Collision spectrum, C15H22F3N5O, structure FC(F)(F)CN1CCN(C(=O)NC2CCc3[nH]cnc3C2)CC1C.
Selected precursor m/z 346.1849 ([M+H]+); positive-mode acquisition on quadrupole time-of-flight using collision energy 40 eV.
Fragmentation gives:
84.082 (47, C5H10N+), 94.066 (40), 95.061 (24, C5H7N2+), 104.050 (31, C7H6N+), 106.047 (44, C4H6F2N+), 121.077 (269), 126.053 (257, C4H7F3N+), 140.069 (29, C5H9F3N+), 164.082 (999, C8H10N3O+), 183.111 (522, C7H14F3N2+), 209.090 (54, C8H12F3N2O+)
Collision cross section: 182.4
